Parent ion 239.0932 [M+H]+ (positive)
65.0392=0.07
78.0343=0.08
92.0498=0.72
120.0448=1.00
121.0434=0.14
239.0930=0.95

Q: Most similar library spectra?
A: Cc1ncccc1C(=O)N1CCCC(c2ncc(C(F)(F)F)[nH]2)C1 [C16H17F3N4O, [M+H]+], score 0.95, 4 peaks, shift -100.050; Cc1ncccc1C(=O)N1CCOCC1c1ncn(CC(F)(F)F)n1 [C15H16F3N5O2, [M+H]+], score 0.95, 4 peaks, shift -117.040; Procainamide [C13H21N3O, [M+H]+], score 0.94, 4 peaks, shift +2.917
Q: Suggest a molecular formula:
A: C13H10N4O
Q: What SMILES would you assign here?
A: Cc1ccncc1-c1nc(-c2ccccn2)no1
Q: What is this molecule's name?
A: 4-methyl-3-[3-(pyridin-2-yl)-1,2,4-oxadiazol-5-yl]pyridine
Q: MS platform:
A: Bruker timsTOF Pro 2
Q: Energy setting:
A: 20/40/60 eV combined
Q: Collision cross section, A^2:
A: 154.7
